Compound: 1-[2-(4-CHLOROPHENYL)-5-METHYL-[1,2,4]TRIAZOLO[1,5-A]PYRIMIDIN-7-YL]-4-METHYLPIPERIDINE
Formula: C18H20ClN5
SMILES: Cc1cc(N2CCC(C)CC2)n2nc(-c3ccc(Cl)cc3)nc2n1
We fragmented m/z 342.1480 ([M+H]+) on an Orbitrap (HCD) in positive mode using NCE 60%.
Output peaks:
55.0539:221[C4H7+] 94.0648:116 95.0600:184 110.0710:149 121.0755:320 122.0707:133 147.0913:209 150.1021:122 173.1070:227 272.0700:119[C13H11ClN5+] 342.1478:999[C18H21ClN5+]
